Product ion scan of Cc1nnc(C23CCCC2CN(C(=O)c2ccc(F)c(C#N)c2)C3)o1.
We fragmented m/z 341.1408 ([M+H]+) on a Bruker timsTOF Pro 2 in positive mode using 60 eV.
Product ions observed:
mz | height | annotation
---: | ---: | ---:
93.0138 | 3 | C6H2F+
99.0109 | 6 | 
100.0188 | 36 | 
120.0250 | 100 | C7H3FN+
138.0356 | 4 | C7H5FNO+
148.0199 | 80 | C8H3FNO+
148.0315 | 60 | 
149.0276 | 8 | 
CCS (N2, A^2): 182.4
